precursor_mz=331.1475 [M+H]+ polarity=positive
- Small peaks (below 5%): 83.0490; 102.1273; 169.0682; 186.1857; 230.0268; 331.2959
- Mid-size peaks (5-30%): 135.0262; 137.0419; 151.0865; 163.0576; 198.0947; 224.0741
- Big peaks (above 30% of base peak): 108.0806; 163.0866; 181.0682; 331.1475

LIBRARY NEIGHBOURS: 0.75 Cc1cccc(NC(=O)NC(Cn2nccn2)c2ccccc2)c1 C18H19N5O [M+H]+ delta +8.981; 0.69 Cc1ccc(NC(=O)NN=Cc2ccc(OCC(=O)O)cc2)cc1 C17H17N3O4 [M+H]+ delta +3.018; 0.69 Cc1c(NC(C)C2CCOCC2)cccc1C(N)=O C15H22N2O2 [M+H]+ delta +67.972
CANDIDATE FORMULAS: C18H22N2O2S (+0.1 ppm), C15H23FN2O3S (-3.4 ppm), C12H25Cl2FN4O (+3.9 ppm); 30 CHNOPSFCl formulas within 5 ppm
FORMULA: C18H22N2O2S
FRAGMENTS: 198.0947 C10H16NOS+, 181.0682 C10H13OS+, 163.0866 C9H11N2O+, 163.0576 C10H11S+, 151.0865 C8H11N2O+, 137.0419 C8H9S+, 135.0262 C8H7S+, 108.0806 C7H10N+
SMILES: N(C(=O)NCC1(c2cccs2)CCOCC1)c1ccccc1C
INSTRUMENT: Orbitrap ID-X
COLLISION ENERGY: 20% (normalized)
